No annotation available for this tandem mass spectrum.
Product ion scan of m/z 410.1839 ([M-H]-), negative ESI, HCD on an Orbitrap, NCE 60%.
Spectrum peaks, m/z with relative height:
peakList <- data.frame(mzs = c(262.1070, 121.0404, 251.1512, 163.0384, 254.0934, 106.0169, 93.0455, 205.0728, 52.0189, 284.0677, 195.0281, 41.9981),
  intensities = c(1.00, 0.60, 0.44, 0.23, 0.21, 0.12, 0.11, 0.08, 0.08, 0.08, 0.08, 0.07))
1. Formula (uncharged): C21H25N5O4
2. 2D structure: Cc1ccc(-n2c(=O)[nH]c3c(C(=O)NCCN4CCOCC4)cn(C)c3c2=O)cc1
